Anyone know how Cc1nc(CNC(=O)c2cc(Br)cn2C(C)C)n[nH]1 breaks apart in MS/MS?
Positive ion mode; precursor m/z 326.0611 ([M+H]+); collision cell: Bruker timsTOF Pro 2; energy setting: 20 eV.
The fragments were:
96.0559 : 9 / 139.0619 : 46 / 171.9394 : 4 / 188.0074 : 12 / 213.9868 : 100 / 326.0616 : 11
